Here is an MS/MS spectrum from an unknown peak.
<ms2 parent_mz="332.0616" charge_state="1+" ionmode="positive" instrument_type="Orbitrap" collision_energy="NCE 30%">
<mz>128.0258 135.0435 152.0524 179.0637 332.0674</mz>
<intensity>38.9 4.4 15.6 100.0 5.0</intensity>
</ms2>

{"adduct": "[M+H]+", "formula": "C16H14ClN3OS", "smiles": "N#Cc1c(NC(=O)Nc2cccc(Cl)c2)sc2c1CCCC2"}
